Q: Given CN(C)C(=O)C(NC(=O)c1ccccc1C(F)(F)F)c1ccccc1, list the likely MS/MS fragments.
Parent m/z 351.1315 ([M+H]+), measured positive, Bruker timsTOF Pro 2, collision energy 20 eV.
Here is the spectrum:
173.0212:423[C8H4F3O+] 278.0788:999[C15H11F3NO+] 306.0723:89[C16H11F3NO2+]
